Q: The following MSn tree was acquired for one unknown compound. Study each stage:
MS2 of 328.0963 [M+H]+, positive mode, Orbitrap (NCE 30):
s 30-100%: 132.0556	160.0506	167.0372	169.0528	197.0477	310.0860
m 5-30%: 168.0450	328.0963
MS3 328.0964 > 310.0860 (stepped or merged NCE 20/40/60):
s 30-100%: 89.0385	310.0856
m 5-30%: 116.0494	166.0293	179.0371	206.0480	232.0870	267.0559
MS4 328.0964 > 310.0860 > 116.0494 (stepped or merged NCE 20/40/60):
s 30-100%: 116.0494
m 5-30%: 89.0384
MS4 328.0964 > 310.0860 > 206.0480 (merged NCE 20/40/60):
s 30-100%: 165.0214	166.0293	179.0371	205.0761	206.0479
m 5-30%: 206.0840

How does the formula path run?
C16H15ClN5O+ -(H2O)-> C16H13ClN5+ -(C8H7ClN4)-> C8H6N+
Formula	C16H14ClN5O
Smiles	n1nc2ccccc2nc1C(=O)Nc1cccc(Cl)c1N(C)C
